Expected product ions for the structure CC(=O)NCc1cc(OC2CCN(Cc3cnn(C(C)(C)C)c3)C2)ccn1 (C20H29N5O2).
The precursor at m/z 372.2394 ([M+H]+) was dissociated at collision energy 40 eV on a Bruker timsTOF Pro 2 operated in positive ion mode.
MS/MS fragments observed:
(81.0455 100.0%)
(121.0766 3.3%)
(137.1079 21.1%)
(150.1029 7.1%)
(206.1662 4.3%)
CCS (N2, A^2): 189.3
